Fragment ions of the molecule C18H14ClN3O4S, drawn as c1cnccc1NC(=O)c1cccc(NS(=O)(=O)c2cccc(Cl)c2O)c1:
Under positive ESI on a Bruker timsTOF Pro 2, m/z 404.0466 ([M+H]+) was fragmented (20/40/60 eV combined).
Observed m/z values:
productMz = 91.042, abundance = 3
productMz = 92.050, abundance = 22
productMz = 96.045, abundance = 39
productMz = 119.037, abundance = 3
productMz = 120.045, abundance = 58
productMz = 213.090, abundance = 3
productMz = 214.098, abundance = 100
productMz = 404.048, abundance = 30
